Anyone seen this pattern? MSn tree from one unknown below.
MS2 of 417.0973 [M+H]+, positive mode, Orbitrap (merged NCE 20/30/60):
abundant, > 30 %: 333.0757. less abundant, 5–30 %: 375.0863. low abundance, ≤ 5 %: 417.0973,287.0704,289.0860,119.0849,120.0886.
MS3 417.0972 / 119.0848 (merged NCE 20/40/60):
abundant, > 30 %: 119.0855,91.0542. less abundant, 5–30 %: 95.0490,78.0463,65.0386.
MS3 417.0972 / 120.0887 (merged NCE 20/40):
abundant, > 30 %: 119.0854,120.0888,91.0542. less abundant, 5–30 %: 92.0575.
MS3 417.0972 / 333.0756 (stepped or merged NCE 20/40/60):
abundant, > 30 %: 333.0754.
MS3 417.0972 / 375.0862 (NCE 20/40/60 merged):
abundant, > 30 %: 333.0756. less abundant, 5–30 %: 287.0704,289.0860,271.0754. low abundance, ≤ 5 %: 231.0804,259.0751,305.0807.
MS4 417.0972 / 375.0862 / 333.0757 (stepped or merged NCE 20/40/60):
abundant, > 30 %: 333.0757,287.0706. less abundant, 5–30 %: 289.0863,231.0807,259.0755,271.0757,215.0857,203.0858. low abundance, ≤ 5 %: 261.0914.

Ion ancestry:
C24H17O7+, minus C4H4O2 gives C20H13O5+
C24H17O7+, minus C2H2O gives C22H15O6+, minus C2H2O gives C20H13O5+
{"formula": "C24H16O7", "class": "1-benzopyrans", "smiles": "CC(=O)Oc1ccc2c(c1)Oc1cc(OC(C)=O)ccc1C21OC(=O)c2ccccc21", "name": "Fluorescein diacetate"}
